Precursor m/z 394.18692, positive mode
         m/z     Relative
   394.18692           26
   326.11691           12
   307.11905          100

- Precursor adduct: [M+H]+
- Formulas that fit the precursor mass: C21H23N5O3 (-1.1 ppm), C16H23F4N5O2 (+2.2 ppm), C10H26ClF2N9O3 (-4.8 ppm); 41 CHNOPSFCl formulas within 5 ppm
- Predicted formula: C21H23N5O3
- Groups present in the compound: amide; benzene ring; pyridine; morpholine; pyrazole
- Please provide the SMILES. Cc1c(NC(=O)c2cnc3c(c2)c(C)nn3C)cccc1C(=O)N1CCOCC1
- Instrument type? Orbitrap ID-X
- Energy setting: NCE 20
